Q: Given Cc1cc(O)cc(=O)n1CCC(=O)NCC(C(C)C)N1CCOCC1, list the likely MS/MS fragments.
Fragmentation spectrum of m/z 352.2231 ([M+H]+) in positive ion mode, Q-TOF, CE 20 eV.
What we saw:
ABUNDANT: 352.2243 [C18H30N3O4+] 227.1764 [C12H23N2O2+] | LESS ABUNDANT: 140.1078 [C8H14NO+] 180.0663 [C9H10NO3+] | LOW ABUNDANCE: 173.1657 [C9H21N2O+]
Ion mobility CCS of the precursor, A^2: 180.7
